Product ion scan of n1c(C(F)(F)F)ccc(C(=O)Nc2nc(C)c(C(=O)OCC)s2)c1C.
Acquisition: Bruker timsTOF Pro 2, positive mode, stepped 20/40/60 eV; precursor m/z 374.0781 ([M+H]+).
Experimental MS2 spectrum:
STRONG: 160.037	374.079	188.032	140.031
MEDIUM: 110.040	346.047	133.026	159.023	168.026	113.020
WEAK: 142.046	120.025	356.068	162.052	91.042	187.054
CCS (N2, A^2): 188.7
